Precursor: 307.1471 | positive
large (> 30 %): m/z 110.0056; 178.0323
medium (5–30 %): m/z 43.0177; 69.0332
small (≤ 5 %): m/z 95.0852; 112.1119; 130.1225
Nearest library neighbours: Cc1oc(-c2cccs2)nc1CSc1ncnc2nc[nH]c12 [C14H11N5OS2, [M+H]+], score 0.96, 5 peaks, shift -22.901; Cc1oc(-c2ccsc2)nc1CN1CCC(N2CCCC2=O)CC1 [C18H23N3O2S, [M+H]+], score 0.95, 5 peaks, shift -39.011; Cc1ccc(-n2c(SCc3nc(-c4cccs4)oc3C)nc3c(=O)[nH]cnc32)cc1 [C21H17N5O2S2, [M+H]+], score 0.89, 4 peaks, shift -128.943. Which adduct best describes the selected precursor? [M+H]+. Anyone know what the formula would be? C16H22N2O2S. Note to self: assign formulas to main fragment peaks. 178.0323 C9H8NOS+, 69.0332 C4H5O+, 43.0177 C2H3O+. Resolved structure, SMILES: Cc1oc(-c2cccs2)nc1CN1CCCC(CCO)C1. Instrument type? Orbitrap ID-X. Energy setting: 60% (normalized).
